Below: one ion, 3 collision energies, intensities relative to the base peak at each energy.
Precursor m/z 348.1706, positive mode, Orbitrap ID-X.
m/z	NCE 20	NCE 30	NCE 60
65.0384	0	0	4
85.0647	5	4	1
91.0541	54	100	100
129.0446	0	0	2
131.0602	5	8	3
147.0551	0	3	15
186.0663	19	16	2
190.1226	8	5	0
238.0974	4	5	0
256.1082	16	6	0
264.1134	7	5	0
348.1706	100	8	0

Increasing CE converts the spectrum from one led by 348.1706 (C21H22N3O2+) to one led by 91.0541 (C7H7+).
Q: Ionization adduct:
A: [M+H]+
Q: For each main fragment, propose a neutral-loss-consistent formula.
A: 256.1082 C14H14N3O2+, 186.0663 C10H8N3O+, 91.0541 C7H7+
Q: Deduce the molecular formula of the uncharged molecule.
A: C21H21N3O2
Q: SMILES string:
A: O=C(c1nccc2cccnc12)N(Cc1ccccc1)CC1CCCO1
